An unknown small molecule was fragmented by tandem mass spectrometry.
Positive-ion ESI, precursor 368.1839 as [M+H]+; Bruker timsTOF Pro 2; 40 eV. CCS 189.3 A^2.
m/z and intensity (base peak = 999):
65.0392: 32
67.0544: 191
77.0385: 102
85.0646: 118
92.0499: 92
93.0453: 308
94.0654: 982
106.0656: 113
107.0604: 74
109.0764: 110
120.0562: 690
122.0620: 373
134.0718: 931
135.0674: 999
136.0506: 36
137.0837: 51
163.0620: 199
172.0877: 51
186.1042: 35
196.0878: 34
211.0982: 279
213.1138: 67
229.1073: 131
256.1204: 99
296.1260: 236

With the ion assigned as [M+H]+, the free molecule has mass 368.1839 - 1.0073 = 367.1766.
There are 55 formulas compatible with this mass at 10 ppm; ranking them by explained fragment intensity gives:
C16H26N5O3P -1.9 ppm, 94%
C18H21N7O2 +2.6 ppm, 94%
C17H25N3O6 +6.2 ppm, 94%
C15H25N7O2S -6.6 ppm, 94%
C13H24F3N7S +0.1 ppm, 93%
Spectrum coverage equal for C18H21N7O2 and C17H25N3O6. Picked C18H21N7O2, +2.6 ppm, RDBE 12.
Interpreting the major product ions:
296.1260 C14H14N7O+, loss of C4H8O
229.1073 C12H13N4O+, loss of C6H9N3O
163.0620 C7H7N4O+, loss of C11H15N3O
135.0674 C6H7N4+, loss of C12H15N3O2
134.0718 C7H8N3+, loss of C11H14N4O2
120.0562 C6H6N3+, loss of C12H16N4O2
93.0453 C5H5N2+, loss of C13H17N5O2
85.0646 C5H9O+, loss of C13H13N7O
67.0544 C5H7+, loss of C13H15N7O2
Formula C18H21N7O2 - structure Cc1ccnc(-c2noc(C3CCc4nnn(C5CCOCC5)c4C3)n2)n1.
